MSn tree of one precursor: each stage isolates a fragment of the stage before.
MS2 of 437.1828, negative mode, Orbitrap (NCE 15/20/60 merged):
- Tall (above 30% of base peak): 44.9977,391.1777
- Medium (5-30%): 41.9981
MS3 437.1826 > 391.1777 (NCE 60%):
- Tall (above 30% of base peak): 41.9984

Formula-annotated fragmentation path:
C23H25N4O5- -(CH2O2)-> C22H23N4O3-
adduct: [M+HCOO]-
formula: C22H24N4O3
smiles: C(c1ccc(C(=O)NC2CC2)cc1)N(C)C(=O)c1cccc(N2CCNC2=O)c1
